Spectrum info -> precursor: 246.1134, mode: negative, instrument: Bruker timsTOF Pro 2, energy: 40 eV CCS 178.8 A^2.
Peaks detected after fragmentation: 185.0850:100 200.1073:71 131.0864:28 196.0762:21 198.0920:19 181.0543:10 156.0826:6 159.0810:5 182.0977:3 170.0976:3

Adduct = [M-H]-
Formula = C14H17NO3
Smiles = CN(CC(=O)O)C(=O)c1ccc2c(c1)CCCC2
